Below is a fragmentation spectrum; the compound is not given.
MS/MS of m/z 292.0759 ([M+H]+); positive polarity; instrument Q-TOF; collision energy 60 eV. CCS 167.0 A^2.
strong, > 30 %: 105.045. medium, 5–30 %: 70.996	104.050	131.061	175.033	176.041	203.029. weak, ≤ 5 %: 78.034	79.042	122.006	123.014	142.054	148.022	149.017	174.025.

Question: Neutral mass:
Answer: 291.0678
Question: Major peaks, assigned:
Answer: 203.029 C10H7N2OS+; 176.041 C9H8N2S+; 175.033 C9H7N2S+
Question: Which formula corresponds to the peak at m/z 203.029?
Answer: C10H7N2OS+
Question: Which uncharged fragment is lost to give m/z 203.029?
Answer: C3H7NO2
Question: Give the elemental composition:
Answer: C13H13N3O3S
Question: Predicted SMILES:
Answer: COC(=O)CNC(=O)Cc1csc(-c2cccnc2)n1
